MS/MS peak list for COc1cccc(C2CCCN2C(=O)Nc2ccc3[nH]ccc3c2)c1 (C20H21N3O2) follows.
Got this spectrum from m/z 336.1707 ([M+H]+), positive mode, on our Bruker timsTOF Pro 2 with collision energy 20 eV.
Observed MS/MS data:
133.0765, 106 <C8H9N2+>; 135.0448, 122; 161.0968, 285 <C11H13O+>; 178.1235, 457 <C11H16NO+>; 204.1026, 182 <C12H14NO2+>; 336.1715, 1000 <C20H22N3O2+>.
CCS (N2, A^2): 183.0
